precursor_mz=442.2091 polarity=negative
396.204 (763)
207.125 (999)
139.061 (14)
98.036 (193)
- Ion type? [M+HCOO]-
- Give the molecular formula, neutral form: C21H27N5O3
- State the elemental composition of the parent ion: C22H28N5O5-
- Compound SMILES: C1Cc2c(CNC(=O)N3CCC(C4CC4)C3c3n[nH]c(=O)n3C)cccc2CO1
- Which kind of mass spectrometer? Bruker timsTOF Pro 2
- Collision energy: 20/40/60 eV combined
- Collision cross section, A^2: 199.0
